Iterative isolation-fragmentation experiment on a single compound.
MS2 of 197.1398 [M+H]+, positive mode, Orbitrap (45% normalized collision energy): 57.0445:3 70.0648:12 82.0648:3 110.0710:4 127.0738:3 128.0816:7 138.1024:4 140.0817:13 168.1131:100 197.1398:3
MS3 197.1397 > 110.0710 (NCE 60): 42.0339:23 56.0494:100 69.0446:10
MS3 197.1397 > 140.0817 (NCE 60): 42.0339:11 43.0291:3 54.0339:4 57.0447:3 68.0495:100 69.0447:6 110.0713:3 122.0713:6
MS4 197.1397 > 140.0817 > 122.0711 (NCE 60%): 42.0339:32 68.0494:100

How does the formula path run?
C9H17N4O+ -(C4H9NO)-> C5H8N3+
C9H17N4O+ -(C3H7N)-> C6H10N3O+ -(H2O)-> C6H8N3+
Q: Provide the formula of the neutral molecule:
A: C9H16N4O
Q: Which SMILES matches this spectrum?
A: Cn1c(CO)nnc1C1CCCNC1
